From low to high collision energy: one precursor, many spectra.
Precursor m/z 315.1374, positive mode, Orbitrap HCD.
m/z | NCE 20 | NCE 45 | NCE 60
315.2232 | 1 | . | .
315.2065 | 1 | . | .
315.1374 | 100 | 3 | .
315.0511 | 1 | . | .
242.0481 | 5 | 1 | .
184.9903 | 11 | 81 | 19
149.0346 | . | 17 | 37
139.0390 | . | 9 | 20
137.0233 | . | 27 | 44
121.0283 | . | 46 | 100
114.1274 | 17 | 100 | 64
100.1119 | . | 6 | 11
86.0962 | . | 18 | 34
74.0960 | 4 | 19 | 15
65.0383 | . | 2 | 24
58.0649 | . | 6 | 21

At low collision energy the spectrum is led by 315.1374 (C14H23N2O4S+); at high energy, 121.0283 (C7H5O2+) takes over.
1. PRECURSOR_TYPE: [M+H]+
2. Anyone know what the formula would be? C14H22N2O4S
3. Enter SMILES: CCN(CC)C(C)CNS(=O)(=O)c1ccc2c(c1)OCO2
